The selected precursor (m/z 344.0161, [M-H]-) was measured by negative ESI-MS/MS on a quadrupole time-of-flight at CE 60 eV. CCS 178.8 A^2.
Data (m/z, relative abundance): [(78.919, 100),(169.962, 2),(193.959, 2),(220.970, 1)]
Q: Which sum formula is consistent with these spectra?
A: C14H12BrN5O
Q: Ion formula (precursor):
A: C14H11BrN5O-
Q: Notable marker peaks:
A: 78.919 = bromide
Q: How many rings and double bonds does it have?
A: 11
Q: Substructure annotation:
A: amide; benzene ring; pyrazole; aryl bromide
Q: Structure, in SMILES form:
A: Cn1cc(NC(=O)c2cnn(-c3ccc(Br)cc3)c2)cn1
